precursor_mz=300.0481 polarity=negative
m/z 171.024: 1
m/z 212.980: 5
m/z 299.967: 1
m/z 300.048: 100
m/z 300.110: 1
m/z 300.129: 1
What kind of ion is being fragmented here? [M-H]-. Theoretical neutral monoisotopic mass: 301.0555. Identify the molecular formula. C11H15N3O3S2. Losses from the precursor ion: C4H9NO (morpholine) to 212.980. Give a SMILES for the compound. NS(=O)(=O)c1ccc(NC(=S)N2CCOCC2)cc1. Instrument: Orbitrap ID-X. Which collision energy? NCE 20.
